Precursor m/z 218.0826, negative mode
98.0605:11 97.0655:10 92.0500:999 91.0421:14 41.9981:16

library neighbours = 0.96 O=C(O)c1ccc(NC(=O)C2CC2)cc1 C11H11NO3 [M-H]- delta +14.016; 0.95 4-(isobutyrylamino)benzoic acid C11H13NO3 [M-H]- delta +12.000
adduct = [M-H]-
candidate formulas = C12H13NO3 (+1.5 ppm), C10H15F2NS (+2.5 ppm), C9H14FNO4 (-3.7 ppm)
formula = C12H13NO3
smiles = CC1CC1C(=O)Nc1ccc(C(=O)O)cc1
instrument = Orbitrap ID-X
collision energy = NCE 60
